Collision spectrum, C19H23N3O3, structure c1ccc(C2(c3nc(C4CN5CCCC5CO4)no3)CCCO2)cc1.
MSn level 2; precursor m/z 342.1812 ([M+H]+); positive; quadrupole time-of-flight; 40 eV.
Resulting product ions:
High (above 30% of base peak)	147.081 [C10H11O+] 126.092 [C7H12NO+] 105.034 [C7H5O+] 96.081 [C6H10N+]
Mid (5-30%)	168.114 [C8H14N3O+] 98.097 [C6H12N+] 77.039 [C6H5+]
Low (below 5%)	151.087 [C8H11N2O+]
